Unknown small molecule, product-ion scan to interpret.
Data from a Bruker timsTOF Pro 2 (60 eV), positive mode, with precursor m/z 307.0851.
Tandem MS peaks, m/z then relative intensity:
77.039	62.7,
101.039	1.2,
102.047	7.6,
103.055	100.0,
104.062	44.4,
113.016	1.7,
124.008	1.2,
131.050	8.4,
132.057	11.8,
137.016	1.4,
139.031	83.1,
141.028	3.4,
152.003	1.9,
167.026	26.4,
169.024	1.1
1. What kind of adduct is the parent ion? [M+H]+
2. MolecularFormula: C15H15ClN2O3
3. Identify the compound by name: (3aR,6aS)-5-[(5-chloro-2,3-dihydro-1-benzofuran-7-yl)methyl]-octahydropyrrolo[3,4-c]pyrrole-1,3-dione
4. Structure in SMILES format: O=C1NC(=O)C2CN(Cc3cc(Cl)cc4c3OCC4)CC12
